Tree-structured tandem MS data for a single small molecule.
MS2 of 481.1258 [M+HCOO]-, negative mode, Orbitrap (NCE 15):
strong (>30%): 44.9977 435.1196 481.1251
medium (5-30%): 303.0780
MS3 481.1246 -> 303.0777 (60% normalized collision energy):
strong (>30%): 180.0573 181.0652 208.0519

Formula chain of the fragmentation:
C23H26ClO9- -(C6H10O6)-> C17H16ClO3-
formula	C22H25ClO7
class	Benzene and substituted derivatives / Diphenylmethanes
name	Ertugliflozin
smiles	CCOc1ccc(Cc2cc(C34OCC(CO)(O3)C(O)C(O)C4O)ccc2Cl)cc1
